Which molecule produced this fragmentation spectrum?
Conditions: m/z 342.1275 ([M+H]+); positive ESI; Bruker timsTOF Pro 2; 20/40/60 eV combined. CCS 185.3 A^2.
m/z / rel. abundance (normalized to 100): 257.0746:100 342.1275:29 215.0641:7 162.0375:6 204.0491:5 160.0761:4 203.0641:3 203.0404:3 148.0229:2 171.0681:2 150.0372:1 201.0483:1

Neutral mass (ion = [M+H]+): 342.1275 - 1.0073 = 341.1202 Da.
Taking C18H19N3O2S from the 62 candidates at 10 ppm (+1.2 ppm error, RDBE 11).
My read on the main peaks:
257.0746 C14H13N2OS+, loss of C4H7NO
215.0641 C12H11N2S+, loss of C6H9NO2
Portions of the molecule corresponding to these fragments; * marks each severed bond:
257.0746 *CCc1nc(-c2ccc3c(c2)CCC(=O)N3)cs1
Compound: O=C1CCc2cc(-c3csc(CCN4CCCC4=O)n3)ccc2N1; Formula: C18H19N3O2S
